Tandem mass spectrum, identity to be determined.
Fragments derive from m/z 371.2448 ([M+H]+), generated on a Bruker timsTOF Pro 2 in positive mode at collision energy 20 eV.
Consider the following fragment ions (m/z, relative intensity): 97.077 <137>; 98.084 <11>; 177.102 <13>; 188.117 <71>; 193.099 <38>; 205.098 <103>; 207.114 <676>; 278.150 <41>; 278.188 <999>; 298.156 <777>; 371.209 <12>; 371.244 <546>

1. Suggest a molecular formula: C21H30N4O2
2. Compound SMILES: CCN(CC)Cc1ccc(C(=O)N2CCN(CCc3ccncc3)CC2)o1
